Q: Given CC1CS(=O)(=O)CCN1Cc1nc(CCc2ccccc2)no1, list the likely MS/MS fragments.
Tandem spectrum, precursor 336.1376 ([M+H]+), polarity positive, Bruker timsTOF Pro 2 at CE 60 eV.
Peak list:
mz,intensity
162.059,100
104.017,38
120.012,35
96.081,16
105.001,10
82.066,10
77.006,7
133.032,5
CCS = 170.2
